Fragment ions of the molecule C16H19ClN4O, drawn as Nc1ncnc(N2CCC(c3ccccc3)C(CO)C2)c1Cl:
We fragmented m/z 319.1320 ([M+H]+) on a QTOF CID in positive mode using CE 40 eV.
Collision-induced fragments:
|ProductMz|abundance|ion|
|---|---|---|
|117.071|10|C9H9+|
|129.071|11|C10H9+|
|145.028|16|C4H6ClN4+|
|149.083|12|C7H9N4+|
|157.028|70|C5H6ClN4+|
|171.044|33|C6H8ClN4+|
|197.060|17|C8H10ClN4+|
|319.133|100|C16H20ClN4O+|
